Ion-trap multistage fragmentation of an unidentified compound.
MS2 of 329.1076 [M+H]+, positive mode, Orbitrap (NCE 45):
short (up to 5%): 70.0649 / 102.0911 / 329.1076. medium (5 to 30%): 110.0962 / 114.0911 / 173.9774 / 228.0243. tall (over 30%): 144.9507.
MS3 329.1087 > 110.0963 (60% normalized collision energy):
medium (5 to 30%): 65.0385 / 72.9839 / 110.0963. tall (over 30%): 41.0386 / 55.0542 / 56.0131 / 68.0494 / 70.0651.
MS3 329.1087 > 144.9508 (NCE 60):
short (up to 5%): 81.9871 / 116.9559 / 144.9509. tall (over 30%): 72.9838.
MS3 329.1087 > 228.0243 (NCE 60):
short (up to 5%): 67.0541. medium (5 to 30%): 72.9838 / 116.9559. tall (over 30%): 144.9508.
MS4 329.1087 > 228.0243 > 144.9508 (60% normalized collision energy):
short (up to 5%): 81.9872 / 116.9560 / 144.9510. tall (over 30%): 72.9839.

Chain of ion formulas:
C15H22ClN2O2S+ -(C8H10ClNO2S)-> C7H12N+
C15H22ClN2O2S+ -(C10H20N2O)-> C5H2ClOS+
C15H22ClN2O2S+ -(C5H11NO)-> C10H11ClNOS+ -(C5H9N)-> C5H2ClOS+
Question: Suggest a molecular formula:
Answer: C15H21ClN2O2S
Question: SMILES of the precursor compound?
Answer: COC1CCN(C2CCN(C(=O)c3ccc(Cl)s3)CC2)C1
